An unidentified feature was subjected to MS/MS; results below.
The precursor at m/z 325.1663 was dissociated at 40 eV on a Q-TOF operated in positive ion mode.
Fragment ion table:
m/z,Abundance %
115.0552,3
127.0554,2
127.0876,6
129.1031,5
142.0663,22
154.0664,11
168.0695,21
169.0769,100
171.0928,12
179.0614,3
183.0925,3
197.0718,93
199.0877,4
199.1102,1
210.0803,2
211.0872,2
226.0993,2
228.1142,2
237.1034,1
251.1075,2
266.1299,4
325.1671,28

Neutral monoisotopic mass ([M+H]+): 325.1663 - 1.0073 = 324.1590 Da
We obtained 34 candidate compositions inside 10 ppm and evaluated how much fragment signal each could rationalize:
C18H20N4O2 +1.2 ppm, 100%
C10H24N6O4S +3.2 ppm, 91%
C11H17FN10O +6.0 ppm, 100%
C14H16N10 +9.5 ppm, 94%
C13H18F2N8 -10.0 ppm, 92%
Coverage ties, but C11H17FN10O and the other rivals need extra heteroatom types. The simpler C18H20N4O2 is right (+1.2 ppm; RDBE 11).
The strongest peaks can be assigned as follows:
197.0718 C12H9N2O+, loss of C6H12N2O
171.0928 C11H11N2+, loss of C7H10N2O2
169.0769 C11H9N2+, loss of C7H12N2O2
168.0695 C11H8N2+, loss of C7H13N2O2
154.0664 C11H8N+, loss of C7H13N3O2
Bond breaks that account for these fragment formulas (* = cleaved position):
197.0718 *C(=O)c1ccnc(-c2ccccc2)c1N
171.0928 *c1ccnc(-c2ccccc2)c1N
169.0769 *c1ccnc(-c2ccccc2)c1N
168.0695 *c1ccnc(-c2ccccc2)c1N
Identified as CN1CCC(N(C)C(=O)c2ccnc(-c3ccccc3)c2N)C1=O (molecular formula C18H20N4O2).
